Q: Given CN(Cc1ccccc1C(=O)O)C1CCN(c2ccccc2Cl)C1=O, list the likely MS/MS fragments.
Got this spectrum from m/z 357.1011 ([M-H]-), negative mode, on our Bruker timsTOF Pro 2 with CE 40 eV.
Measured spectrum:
77.040 22 <C6H5-> | 91.055 1000 <C7H7-> | 118.066 95 <C8H8N-> | 126.011 730 <C6H5ClN-> | 133.031 21 <C8H5O2-> | 134.035 68 <C8H6O2-> | 135.045 180 <C8H7O2-> | 143.051 82 <C10H7O->
144.045 40 <C9H6NO-> | 150.011 21 <C8H5ClN-> | 158.062 23 <C10H8NO-> | 170.062 180 <C11H8NO-> | 297.081 297 <C17H14ClN2O-> | 297.123 22 <C17H17N2O3->
CCS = 269.1
